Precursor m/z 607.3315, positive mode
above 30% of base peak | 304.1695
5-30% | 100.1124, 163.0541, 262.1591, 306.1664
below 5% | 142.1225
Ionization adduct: [2M+H]+
Based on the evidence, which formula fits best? C13H25N3O3S
Ring/double-bond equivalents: 3
2D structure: N1(S(=O)(=O)N2CCCN(C(C)=O)CC2)CCC(C)CC1
Instrument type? Bruker timsTOF Pro 2
CE: 40 eV
Collision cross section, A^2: 242.2
